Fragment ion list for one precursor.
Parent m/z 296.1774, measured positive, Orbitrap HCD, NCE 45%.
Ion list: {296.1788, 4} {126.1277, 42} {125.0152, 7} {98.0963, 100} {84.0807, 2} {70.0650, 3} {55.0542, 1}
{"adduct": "[M+H]+", "formula": "C17H26ClNO", "groups": "tertiary amine, benzene ring, piperidine, aryl chloride", "smiles": "Clc1ccc(CCCOCCCN2CCCCC2)cc1", "name": "Pitolisant"}
